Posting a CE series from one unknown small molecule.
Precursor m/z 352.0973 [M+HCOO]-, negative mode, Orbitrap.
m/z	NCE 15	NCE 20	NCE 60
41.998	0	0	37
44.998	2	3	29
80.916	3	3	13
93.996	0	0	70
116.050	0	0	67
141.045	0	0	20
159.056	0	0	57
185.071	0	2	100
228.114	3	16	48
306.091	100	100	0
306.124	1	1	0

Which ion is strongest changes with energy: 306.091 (C14H16N3O3S-) at the low end, 185.071 (C11H9N2O-) at the high end.
Top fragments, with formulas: 306.091 C14H16N3O3S-, 228.114 C13H14N3O-, 185.071 C11H9N2O-, 159.056 C9H7N2O-, 141.045 C9H5N2-, 116.050 C8H6N-, 93.996 CH4NO2S-, 41.998 CNO-
Neutral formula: C14H17N3O3S
Proposed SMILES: CS(=O)(=O)N1CCN(C(=O)c2cccc3cc[nH]c23)CC1
